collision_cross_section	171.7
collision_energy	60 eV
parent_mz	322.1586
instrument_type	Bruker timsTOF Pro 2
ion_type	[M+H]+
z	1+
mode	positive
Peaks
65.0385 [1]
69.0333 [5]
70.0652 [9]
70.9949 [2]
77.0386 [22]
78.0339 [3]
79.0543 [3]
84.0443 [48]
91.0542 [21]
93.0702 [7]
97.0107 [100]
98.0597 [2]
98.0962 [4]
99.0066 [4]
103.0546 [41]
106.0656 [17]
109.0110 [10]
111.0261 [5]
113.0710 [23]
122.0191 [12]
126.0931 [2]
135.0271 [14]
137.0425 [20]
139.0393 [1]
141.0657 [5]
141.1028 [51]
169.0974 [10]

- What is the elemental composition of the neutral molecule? C16H23N3O2S
- Which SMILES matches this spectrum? CC1(C)NC(=O)N(CCCN2CCCC2c2ccsc2)C1=O
